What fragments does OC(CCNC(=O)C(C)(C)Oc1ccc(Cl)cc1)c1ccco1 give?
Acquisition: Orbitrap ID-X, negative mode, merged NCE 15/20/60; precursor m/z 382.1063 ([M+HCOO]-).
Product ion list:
**tall (over 30%)** 44.998	250.063 [C13H13ClNO2-]	336.100 [C17H19ClNO4-]
**medium (5 to 30%)** 103.039	126.011	126.995 [C6H4ClO-]	182.037 [C9H9ClNO-]
**short (up to 5%)** 41.003 [C2HO-]	43.018 [C2H3O-]	84.045 [C4H6NO-]
